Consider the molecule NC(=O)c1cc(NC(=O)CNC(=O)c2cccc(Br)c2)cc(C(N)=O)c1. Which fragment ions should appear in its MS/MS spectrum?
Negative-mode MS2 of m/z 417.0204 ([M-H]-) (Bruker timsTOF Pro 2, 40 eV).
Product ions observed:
peak 78.9186 183 Br-
peak 135.0568 41 C7H7N2O-
peak 178.0624 999 C8H8N3O2-
peak 193.9616 387 C8H5BrN-
peak 237.9510 476 C9H5BrNO2-
peak 261.0609 30 C11H9N4O4-
